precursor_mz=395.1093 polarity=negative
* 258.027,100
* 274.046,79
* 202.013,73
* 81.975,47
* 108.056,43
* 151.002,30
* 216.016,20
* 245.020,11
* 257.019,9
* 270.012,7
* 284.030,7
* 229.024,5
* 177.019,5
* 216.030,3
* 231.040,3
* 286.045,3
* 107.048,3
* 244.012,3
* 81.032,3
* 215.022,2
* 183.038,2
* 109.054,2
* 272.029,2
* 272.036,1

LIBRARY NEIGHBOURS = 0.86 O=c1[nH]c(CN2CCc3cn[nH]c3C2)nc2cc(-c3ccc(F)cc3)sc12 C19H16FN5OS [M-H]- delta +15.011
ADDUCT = [M-H]-
FORMULA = C19H17FN6OS
RDBE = 14
GROUPS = tertiary amine; benzene ring; pyrrolidine; thiophene; pyrimidine; aryl fluoride
SMILES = O=c1[nH]c(CN2CCCC2c2ncn[nH]2)nc2cc(-c3ccc(F)cc3)sc12
INSTRUMENT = Bruker timsTOF Pro 2
COLLISION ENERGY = 60 eV
CCS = 196.3
